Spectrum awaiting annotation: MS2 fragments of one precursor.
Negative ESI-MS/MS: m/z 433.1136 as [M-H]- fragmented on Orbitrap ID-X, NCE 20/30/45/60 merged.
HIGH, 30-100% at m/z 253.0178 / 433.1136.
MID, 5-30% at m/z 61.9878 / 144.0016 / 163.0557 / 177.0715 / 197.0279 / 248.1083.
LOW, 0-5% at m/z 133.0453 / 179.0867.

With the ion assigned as [M-H]-, the free molecule has mass 433.1136 + 1.0073 = 434.1209.
Formula: C22H21ClF2N2O3, 0.0 ppm, RDBE 12 (one of 135 candidates at 5 ppm).
Which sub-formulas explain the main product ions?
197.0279 C9H7ClFN2-, loss of C13H13FO3
144.0016 C6H4ClFN-, loss of C16H16FNO3
133.0453 C9H6F-, loss of C13H14ClFN2O3
Candidate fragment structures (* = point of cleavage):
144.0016 *N(*)c1ccc(Cl)c(F)c1
The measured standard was N-[1-(4-chloro-3-fluorophenyl)-2-oxopyrrolidin-3-yl]-4-(4-fluorophenyl)oxane-4-carboxamide (C22H21ClF2N2O3), SMILES O=C1C(NC(=O)C2(c3ccc(F)cc3)CCOCC2)CCN1c1ccc(Cl)c(F)c1.
Chiral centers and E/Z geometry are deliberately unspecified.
